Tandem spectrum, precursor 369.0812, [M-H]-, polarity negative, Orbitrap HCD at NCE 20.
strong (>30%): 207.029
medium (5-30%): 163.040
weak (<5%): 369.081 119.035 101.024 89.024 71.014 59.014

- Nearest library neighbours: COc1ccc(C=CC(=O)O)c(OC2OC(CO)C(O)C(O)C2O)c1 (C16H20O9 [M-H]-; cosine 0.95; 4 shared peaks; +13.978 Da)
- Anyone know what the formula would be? C16H18O10
- Which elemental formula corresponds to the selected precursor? C16H17O10-
- Assign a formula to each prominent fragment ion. 207.029 C10H7O5-; 163.040 C9H7O3-
- rdbe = 8
- Chemotaxonomic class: Organic oxygen compounds > Organooxygen compounds > Carbohydrates and carbohydrate conjugates
- Candidate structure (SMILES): O=C(O)C=Cc1cc2c(cc1OC1OC(CO)C(O)C(O)C1O)OCO2
- Assigned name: Thyrsifloside
